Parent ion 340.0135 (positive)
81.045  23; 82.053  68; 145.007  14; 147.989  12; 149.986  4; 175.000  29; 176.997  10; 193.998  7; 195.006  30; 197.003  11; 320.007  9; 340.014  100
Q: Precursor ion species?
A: [M+H]+
Q: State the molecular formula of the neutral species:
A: C11H9ClF3N3O2S
Q: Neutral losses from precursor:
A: FH (hydrogen fluoride) to 320.007
Q: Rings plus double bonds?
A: 7
Q: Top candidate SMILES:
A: Cn1cc(S(=O)(=O)Nc2ccc(Cl)cc2C(F)(F)F)cn1
Q: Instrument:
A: Bruker timsTOF Pro 2
Q: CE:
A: stepped 20/40/60 eV
Q: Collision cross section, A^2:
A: 169.4
